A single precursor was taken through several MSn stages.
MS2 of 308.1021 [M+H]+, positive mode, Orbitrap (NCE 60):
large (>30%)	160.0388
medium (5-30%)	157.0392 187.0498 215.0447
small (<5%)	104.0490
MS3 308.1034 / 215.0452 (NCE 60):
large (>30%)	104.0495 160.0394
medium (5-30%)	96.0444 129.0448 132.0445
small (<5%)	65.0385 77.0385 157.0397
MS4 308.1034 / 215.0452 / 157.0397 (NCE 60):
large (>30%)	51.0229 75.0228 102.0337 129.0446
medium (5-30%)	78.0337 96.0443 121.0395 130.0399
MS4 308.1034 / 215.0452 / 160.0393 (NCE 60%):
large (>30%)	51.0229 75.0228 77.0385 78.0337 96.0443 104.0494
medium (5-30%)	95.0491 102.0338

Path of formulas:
C17H14N3O3+, minus C6H7N gives C11H7N2O3+, minus C2H2O2 gives C9H5N2O+
C17H14N3O3+, minus C6H7N gives C11H7N2O3+, minus C2HNO gives C9H6NO2+
Composition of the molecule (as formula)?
C17H13N3O3
Putative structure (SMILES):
Nc1nc2cc3c(cc2cc1C(=O)Nc1ccccc1)OCO3
